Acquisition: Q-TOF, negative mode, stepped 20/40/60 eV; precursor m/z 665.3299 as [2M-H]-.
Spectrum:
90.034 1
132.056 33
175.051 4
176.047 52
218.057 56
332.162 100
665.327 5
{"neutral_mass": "333.1689", "formula": "C17H23N3O4", "precursor_ion": "C34H45N6O8-", "fragments": "332.162 C17H22N3O4-; 218.057 C10H8N3O3-; 176.047 C8H6N3O2-; 132.056 C7H6N3-", "smiles": "CCCC(O)(CCC)CC(=O)Nc1cccc(-c2noc(=O)[nH]2)c1"}
